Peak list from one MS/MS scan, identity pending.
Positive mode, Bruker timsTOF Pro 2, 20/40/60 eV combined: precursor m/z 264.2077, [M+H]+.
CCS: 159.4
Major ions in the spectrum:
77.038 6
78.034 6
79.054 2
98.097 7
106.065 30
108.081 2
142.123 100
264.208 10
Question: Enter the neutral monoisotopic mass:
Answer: 263.1998
Question: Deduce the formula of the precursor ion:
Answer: C15H26N3O+
Question: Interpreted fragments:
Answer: 142.123 C8H16NO+, 106.065 C7H8N+, 98.097 C6H12N+, 78.034 C5H4N+, 77.038 C6H5+
Question: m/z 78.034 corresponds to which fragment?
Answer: C5H4N+
Question: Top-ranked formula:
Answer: C15H25N3O
Question: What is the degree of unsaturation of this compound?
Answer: 5
Question: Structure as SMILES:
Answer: CC(NCC1CCN(CCO)CC1)c1cccnc1
